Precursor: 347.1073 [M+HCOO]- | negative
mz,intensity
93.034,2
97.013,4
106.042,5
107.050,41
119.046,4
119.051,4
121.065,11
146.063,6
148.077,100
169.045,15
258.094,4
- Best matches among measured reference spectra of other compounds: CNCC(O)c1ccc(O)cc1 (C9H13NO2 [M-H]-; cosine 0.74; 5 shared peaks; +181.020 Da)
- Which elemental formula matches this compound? C16H18N2O2S
- Main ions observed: 169.045 C7H9N2OS-; 148.077 C9H10NO-; 107.050 C7H7O-
- Structural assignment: Cc1ccsc1CNC(=O)NC1COc2ccccc2C1
- Instrument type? Bruker timsTOF Pro 2
- Energy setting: 40 eV
- CCS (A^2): 196.1
